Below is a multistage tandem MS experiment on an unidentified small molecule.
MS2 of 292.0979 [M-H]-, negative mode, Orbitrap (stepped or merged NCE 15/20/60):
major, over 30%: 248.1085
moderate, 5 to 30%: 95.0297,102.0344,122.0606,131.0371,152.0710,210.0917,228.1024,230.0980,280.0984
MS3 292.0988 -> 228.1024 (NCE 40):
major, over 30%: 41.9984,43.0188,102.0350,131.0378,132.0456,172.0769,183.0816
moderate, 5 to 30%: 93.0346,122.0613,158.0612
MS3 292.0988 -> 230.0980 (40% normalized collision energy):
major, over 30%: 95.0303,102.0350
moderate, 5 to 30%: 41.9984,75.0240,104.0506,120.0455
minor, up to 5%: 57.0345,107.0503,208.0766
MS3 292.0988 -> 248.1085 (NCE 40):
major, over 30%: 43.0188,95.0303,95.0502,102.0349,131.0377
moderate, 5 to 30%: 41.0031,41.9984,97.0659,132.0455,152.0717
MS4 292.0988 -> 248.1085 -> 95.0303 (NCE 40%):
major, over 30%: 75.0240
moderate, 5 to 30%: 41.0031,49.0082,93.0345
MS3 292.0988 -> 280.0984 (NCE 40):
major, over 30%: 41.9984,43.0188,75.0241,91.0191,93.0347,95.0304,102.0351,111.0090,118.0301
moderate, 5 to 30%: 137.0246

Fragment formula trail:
C15H15FNO4- -(CHFO2)-> C14H14NO2-
C15H15FNO4- -(CH2O3)-> C14H13FNO-
C15H15FNO4- -(CO2)-> C14H15FNO2- -(C8H11NO2)-> C6H4F-
C15H15FNO4- -(C)-> C14H15FNO4-
Q: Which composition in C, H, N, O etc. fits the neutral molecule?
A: C15H16FNO4
Q: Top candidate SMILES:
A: Fc1ccccc1C(NC(=O)C1CC2CCC1O2)C(=O)O
